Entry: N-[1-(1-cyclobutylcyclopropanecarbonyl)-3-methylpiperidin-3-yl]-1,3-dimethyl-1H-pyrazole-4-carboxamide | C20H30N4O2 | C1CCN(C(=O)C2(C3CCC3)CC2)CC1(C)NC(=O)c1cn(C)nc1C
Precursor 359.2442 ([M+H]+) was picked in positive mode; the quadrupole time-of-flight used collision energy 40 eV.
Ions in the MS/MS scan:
strong (>30%): 123.0558
medium (5-30%): 67.0545 81.0701 95.0858 98.0969
weak (<5%): 79.0544 93.0702 124.0775
